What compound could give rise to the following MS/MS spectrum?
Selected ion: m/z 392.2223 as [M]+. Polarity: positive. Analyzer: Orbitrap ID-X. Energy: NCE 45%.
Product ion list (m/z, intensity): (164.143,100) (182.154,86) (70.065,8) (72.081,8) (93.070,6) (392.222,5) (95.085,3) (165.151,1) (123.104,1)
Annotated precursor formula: C25H30NO3+. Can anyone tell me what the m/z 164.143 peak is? C11H18N+. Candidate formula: C25H30NO3+. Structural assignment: O=C(OC1CC2CCC(C1)[N+]21CCCC1)C(O)(c1ccccc1)c1ccccc1. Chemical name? Trospium.
